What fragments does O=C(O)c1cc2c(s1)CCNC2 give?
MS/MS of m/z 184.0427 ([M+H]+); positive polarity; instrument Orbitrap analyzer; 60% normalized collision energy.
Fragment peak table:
44.979 (91), 53.038 (46), 65.038 (57), 67.054 (99), 85.010 (46, C4H5S+), 95.049 (84), 97.010 (70, C5H5S+), 109.010 (46, C6H5S+), 111.026 (61, C6H7S+), 113.005 (50, C5H5OS+), 127.021 (95, C6H7OS+), 155.016 (100, C7H7O2S+)
